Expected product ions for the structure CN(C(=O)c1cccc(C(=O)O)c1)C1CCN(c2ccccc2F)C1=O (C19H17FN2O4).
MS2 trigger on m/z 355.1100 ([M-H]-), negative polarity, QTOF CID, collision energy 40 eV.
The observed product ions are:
**s, over 30%** 146.0409 [C9H5FN-], 134.0603 [C8H8NO-], 121.0290 [C7H5O2-], 119.0501 [C8H7O-]
**m, 5 to 30%** 204.0814, 200.0725, 188.0708 [C11H10NO2-], 174.0943, 173.0483 [C10H7NO2-], 160.0795, 160.0735, 158.0629, 156.0826, 142.0656 [C10H8N-], 136.0568 [C8H7FN-], 130.0647 [C9H8N-], 128.0498 [C9H6N-], 120.0287, 110.0414 [C6H5FN-], 77.0388 [C6H5-]
